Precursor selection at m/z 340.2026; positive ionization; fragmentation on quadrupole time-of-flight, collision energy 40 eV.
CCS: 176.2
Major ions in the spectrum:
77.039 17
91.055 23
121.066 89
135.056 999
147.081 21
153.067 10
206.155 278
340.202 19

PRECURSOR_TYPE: [M+H]+
Provide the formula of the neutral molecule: C20H25N3O2
Molecular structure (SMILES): COc1ccccc1CC1CCCN(C(=O)c2n[nH]c3c2CCC3)C1
